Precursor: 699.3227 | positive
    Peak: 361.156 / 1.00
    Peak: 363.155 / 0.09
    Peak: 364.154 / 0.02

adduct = [2M+Na]+
formula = C17H26N2O3S
precursor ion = C34H52N4NaO6S2+
rdbe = 6
instrument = Bruker timsTOF Pro 2
collision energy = 20 eV
ccs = 257.7
